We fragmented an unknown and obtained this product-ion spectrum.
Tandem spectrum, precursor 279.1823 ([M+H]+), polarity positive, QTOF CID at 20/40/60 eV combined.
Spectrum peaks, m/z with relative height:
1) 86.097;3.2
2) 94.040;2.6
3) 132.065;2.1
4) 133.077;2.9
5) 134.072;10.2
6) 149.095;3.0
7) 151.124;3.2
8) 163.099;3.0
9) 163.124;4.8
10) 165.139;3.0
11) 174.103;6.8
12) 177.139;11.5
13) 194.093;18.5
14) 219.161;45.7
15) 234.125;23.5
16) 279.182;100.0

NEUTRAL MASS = 278.1743
PRECURSOR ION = C14H23N4O2+
FRAGMENTS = 234.125 C12H16N3O2+; 219.161 C12H19N4+; 194.093 C9H12N3O2+; 174.103 C10H12N3+; 134.072 C7H8N3+; 86.097 C5H12N+
NEUTRAL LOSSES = C2H7N (dimethylamine or ethylamine) to 234.125
FORMULA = C14H22N4O2
RDBE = 6
SMILES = CCN1C(C)CN(c2ccnc(C(=O)OC)n2)CC1C
NAME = methyl 4-[(3R,5S)-4-ethyl-3,5-dimethylpiperazin-1-yl]pyrimidine-2-carboxylate
